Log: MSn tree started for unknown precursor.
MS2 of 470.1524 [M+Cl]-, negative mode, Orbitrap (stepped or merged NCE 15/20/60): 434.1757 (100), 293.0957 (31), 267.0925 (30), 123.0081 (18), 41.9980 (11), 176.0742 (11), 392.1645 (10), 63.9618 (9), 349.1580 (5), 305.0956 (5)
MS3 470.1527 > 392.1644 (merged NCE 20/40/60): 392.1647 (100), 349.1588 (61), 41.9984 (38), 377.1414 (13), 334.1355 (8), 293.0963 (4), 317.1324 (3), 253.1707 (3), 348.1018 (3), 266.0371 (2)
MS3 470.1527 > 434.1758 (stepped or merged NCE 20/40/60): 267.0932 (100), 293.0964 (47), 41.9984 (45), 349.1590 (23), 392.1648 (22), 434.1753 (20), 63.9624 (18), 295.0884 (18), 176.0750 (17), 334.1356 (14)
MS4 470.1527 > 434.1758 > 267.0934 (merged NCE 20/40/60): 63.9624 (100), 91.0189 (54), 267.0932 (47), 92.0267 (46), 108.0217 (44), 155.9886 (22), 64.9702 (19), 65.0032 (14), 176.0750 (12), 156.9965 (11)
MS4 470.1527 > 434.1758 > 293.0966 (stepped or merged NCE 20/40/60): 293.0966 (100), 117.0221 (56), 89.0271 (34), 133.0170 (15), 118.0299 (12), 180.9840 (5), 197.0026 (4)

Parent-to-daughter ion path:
C21H29ClN3O5S- -(C2H3ClO)-> C19H26N3O4S-
C21H29ClN3O5S- -(ClH)-> C21H28N3O5S- -(C7H11NO2)-> C14H17N2O3S-
Assigned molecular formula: C21H29N3O5S
Q: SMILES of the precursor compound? CCc1noc(NC(C)=O)c1-c1ccc(OC)c(S(=O)(=O)NC2CCCCCC2)c1
Name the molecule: N-{4-[3-(CYCLOHEPTYLSULFAMOYL)-4-METHOXYPHENYL]-3-ETHYL-1,2-OXAZOL-5-YL}ACETAMIDE
